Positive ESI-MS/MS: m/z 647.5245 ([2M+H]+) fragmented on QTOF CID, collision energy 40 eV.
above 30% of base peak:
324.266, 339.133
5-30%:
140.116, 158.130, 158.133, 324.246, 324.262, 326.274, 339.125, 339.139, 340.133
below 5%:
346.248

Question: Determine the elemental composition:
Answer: C18H33N3O2
Question: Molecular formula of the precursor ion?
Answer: C36H67N6O4+
Question: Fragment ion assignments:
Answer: 324.266 C18H34N3O2+, 158.130 C7H16N3O+
Question: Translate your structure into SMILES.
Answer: CC(C)(C)C1CCC(C(=O)N2CCCN(CC(N)=O)CC2)CC1
